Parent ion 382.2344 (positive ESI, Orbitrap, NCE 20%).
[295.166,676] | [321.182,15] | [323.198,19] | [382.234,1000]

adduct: [M+H]+
formula: C20H27N7O
precursor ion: C20H28N7O+
smiles: Cc1ccc(Nc2nc(N3CCN(CCO)CC3)nc3c2cnn3C)cc1C
